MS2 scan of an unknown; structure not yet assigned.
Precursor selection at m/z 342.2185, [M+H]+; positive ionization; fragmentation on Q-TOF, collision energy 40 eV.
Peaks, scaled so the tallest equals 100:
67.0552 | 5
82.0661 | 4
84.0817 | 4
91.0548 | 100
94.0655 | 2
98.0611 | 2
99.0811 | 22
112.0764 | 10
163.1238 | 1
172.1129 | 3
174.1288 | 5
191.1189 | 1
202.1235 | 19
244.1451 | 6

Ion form [M+H]+; neutral M computed as 342.2185 - 1.0073 = 341.2112.
Within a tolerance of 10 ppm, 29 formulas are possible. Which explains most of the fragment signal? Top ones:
C17H28FN3O3 -0.7 ppm, 84%
C20H27N3O2 +2.6 ppm, 100%
C13H24FN9O +7.1 ppm, 100%
Equal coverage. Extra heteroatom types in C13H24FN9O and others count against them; C20H27N3O2 stands (+2.6 ppm, RDBE 9).
The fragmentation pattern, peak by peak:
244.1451 C14H18N3O+, loss of C6H10O
174.1288 C12H16N+, loss of C8H12N2O2
172.1129 C12H14N+, loss of C8H14N2O2
99.0811 C6H11O+, loss of C14H17N3O
91.0548 C7H7+, loss of C13H21N3O2; benzyl/tropylium
84.0817 C5H10N+, loss of C15H18N2O2; tetrahydropyridinium (piperidine type)
82.0661 C5H8N+, loss of C15H20N2O2
67.0552 C5H7+, loss of C15H21N3O2
Fragment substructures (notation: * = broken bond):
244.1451 *c1noc(C2CCN(Cc3ccccc3)CC2)n1
174.1288 *C1CCN(Cc2ccccc2)CC1
172.1129 *C1CCN(Cc2ccccc2)CC1
99.0811 *C1(OC)CCCC1
Annotation: O(C)C1(c2noc(C3CCN(Cc4ccccc4)CC3)n2)CCCC1, C20H27N3O2
